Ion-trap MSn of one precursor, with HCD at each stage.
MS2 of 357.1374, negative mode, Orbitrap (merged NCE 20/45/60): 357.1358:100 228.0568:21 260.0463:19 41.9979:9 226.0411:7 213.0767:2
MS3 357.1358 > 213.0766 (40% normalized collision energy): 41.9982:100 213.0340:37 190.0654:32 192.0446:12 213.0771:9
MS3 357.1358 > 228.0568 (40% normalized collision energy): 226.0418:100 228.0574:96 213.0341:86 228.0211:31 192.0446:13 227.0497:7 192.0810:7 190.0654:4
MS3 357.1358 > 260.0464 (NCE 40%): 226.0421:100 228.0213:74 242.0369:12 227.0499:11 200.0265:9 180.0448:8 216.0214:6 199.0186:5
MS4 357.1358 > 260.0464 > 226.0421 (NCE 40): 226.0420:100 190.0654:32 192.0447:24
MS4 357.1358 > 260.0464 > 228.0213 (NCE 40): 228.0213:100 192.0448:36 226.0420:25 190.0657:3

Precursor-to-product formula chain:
C20H22ClN2O2- -(C6H11NO2)-> C14H11ClN-
Note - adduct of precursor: [M-H]-
Top-ranked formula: C20H23ClN2O2
Suggested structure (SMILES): CC(C(=O)NC(CO)C(C)C)c1ccc2c(c1)[nH]c1ccc(Cl)cc12
